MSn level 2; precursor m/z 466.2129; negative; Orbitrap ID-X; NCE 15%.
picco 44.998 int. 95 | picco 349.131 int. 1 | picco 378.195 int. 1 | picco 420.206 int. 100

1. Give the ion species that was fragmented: [M+HCOO]-
2. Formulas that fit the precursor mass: C20H31N5O3S (-0.2 ppm), C13H25F6N9 (+2.3 ppm), C15H31F4N5O2S (+2.9 ppm), C12H30ClF2N9O3 (+4.5 ppm); 43 CHNOPSFCl formulas within 5 ppm
3. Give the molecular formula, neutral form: C20H31N5O3S
4. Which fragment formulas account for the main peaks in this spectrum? 420.206 C20H30N5O3S-
5. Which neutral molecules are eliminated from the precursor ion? CH2O2 (formic acid from the adduct) to 420.206
6. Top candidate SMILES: CCCCNC(=O)C1CCN(c2nc(NC(C)=O)c(C(=O)N3CCCC3)s2)CC1
7. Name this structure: N-BUTYL-1-[4-ACETAMIDO-5-(PYRROLIDINE-1-CARBONYL)-1,3-THIAZOL-2-YL]PIPERIDINE-4-CARBOXAMIDE
